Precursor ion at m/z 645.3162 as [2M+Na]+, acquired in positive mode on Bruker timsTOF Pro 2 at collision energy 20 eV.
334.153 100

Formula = C18H21N3O2
Fragments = 334.153 C18H21N3NaO2+
Rdbe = 10
